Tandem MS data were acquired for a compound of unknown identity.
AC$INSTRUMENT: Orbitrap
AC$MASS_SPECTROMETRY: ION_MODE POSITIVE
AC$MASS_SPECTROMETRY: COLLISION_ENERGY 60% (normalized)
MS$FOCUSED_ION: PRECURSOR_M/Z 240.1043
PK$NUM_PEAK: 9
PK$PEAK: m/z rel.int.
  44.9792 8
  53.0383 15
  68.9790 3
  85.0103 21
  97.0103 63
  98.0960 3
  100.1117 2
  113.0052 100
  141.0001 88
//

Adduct [M+H]+ -> M = 240.1043 - 1.0073 = 239.0970 Da
A 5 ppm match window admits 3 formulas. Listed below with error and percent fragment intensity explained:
C9H15F2NO4 +0.5 ppm, 7%
C7H18ClN5S -0.5 ppm, 49%
C12H17NO2S -4.1 ppm, 100%
Preferred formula C12H17NO2S -- -4.1 ppm, RDBE 5, strongest fragment support.
The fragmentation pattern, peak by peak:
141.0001 C6H5O2S+, loss of C6H13N
113.0052 C5H5OS+, loss of C7H13NO
97.0103 C5H5S+, loss of C7H13NO2
85.0103 C4H5S+, loss of C8H13NO2
53.0383 C4H5+, loss of C8H13NO2S
With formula C12H17NO2S, the structure that explains the spectrum is CC1CCCN(Cc2ccc(C(=O)O)s2)C1.
